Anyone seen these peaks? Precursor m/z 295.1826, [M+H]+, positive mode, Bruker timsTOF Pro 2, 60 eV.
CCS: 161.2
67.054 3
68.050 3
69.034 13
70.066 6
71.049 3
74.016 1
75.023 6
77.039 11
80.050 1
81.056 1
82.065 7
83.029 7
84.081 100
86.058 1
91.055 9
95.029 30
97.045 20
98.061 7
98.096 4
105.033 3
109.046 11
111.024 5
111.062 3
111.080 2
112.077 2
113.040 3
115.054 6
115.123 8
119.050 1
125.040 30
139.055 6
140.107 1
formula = C16H23FN2O2
fragments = 125.040 C7H6FO+, 95.029 C6H4F+, 84.081 C5H10N+
diagnostic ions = 109.046 = fluorobenzyl, 70.066 = pyrrolinium (proline/pyrrolidine immonium)
smiles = C(COc1ccccc1F)CC(=O)N1CCC(CNC)C1
name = 4-(2-fluorophenoxy)-1-{3-[(methylamino)methyl]pyrrolidin-1-yl}butan-1-one
